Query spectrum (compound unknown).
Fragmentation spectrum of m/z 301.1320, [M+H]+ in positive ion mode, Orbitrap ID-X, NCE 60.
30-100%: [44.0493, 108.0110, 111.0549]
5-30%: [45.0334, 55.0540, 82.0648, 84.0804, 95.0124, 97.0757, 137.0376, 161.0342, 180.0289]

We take [M+H]+, so the intact neutral weighs 301.1320 - 1.0073 = 300.1247 Da.
Formula: C12H20N4O3S, -3.0 ppm, RDBE 5 (one of 17 candidates at 5 ppm).
Main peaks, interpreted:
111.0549 C5H7N2O+, loss of C7H14N2O2S
108.0110 C2H6NO2S+, loss of C10H15N3O
82.0648 C5H8N+, loss of C7H13N3O3S
55.0540 C4H7+, loss of C8H14N4O3S
44.0493 C2H6N+, loss of C10H15N3O3S
Fragment-to-structure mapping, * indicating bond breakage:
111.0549 *Oc1ncc(C)cn1
108.0110 *S(=O)(=O)N(C)C
82.0648 *C1CCN(*)CC1
Solution: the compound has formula C12H20N4O3S and SMILES Cc1cnc(OC2CCN(S(=O)(=O)N(C)C)CC2)nc1.
